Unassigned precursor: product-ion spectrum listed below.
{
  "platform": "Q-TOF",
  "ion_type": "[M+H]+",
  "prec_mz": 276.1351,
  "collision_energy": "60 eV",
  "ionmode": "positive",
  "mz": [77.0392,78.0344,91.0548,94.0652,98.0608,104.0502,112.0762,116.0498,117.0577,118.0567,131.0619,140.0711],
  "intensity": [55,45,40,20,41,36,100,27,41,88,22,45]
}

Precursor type [M+H]+; M(neutral) = 276.1351 - 1.0073 = 275.1278 Da.
Considering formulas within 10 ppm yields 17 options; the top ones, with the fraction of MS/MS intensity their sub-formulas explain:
C14H17N3O3 +3.0 ppm, 80%
C8H18N7O2P +6.8 ppm, 80%
C11H21N3O3S -9.2 ppm, 77%
Equal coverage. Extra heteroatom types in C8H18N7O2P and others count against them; C14H17N3O3 stands (+3.0 ppm, RDBE 8).
Working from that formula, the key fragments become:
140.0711 C7H10NO2+, loss of C7H8N2O
131.0619 C8H7N2+, loss of C6H11NO3
112.0762 C6H10NO+, loss of C8H8N2O2
104.0502 C7H6N+, loss of C7H12N2O3
98.0608 C5H8NO+, loss of C9H10N2O2
78.0344 C5H4N+, loss of C9H14N2O3
77.0392 C6H5+, loss of C8H13N3O3
Bond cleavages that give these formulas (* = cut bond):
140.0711 *C(=O)N1CCOCC12CC2
112.0762 *N1CCOCC12CC2
78.0344 *c1ccc(*)nc1
The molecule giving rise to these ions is CNC(=O)c1ccc(C(=O)N2CCOCC23CC3)cn1 (C14H17N3O3).
